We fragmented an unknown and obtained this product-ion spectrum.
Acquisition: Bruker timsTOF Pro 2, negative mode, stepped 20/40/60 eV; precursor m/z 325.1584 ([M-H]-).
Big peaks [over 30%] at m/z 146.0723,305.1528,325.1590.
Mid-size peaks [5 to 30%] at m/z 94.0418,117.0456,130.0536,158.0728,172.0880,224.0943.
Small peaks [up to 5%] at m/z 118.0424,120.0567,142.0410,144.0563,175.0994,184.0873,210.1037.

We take [M-H]-, so the intact neutral weighs 325.1584 + 1.0073 = 326.1657 Da.
Exam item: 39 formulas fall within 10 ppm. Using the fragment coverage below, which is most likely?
C17H19FN6 +0.5 ppm, 100%
C16H23FN2O4 +4.6 ppm, 100%
C16H24ClFN4 -5.1 ppm, 97%
Coverage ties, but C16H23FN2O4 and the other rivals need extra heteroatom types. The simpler C17H19FN6 is right (+0.5 ppm; RDBE 11).
What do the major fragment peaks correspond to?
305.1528 C17H17N6-, loss of hydrogen fluoride (FH)
210.1037 C13H12N3-, loss of C4H6FN3
172.0880 C10H10N3-, loss of C7H8FN3
158.0728 C9H8N3-, loss of C8H10FN3
146.0723 C8H8N3-, loss of C9H10FN3
120.0567 C6H6N3-, loss of C11H12FN3
117.0456 C7H5N2-, loss of C10H13FN4
94.0418 C4H4N3-, loss of C13H14FN3
Structure: c1(CNCC2CC(F)CN2c2cccnn2)cccc2cn[nH]c12 (C17H19FN6).
